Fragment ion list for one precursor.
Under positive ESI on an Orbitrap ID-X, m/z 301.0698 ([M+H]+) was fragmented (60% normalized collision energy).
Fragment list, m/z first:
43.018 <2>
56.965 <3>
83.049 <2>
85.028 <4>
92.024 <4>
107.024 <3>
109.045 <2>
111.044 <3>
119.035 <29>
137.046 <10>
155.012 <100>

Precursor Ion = C11H14ClN4O4+
Formula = C11H13ClN4O4
Rdbe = 7
Groups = alcohol, imidazole, pyrimidine, aryl chloride
Smiles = CC1(O)C(O)C(CO)OC1n1cnc2c(Cl)ncnc21
